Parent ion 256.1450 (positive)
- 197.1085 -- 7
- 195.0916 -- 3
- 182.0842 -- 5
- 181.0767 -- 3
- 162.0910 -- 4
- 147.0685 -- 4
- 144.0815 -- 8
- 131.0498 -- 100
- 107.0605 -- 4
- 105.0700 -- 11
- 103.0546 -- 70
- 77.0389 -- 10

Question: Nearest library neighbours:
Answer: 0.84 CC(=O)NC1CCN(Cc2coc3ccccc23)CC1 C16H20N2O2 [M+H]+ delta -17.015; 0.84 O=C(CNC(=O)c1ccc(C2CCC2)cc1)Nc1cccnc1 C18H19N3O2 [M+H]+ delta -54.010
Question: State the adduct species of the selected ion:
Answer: [M+H]+
Question: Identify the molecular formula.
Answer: C15H17N3O
Question: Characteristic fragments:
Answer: 77.0389 = phenyl
Question: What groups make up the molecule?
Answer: amide; benzene ring; pyridine
Question: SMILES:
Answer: CNC(=O)c1cccc(CCNc2ccccn2)c1
Question: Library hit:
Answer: N-methyl-3-{2-[(pyridin-2-yl)amino]ethyl}benzamide
Question: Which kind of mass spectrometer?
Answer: Bruker timsTOF Pro 2
Question: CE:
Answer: 40 eV
Question: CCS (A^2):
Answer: 153.8
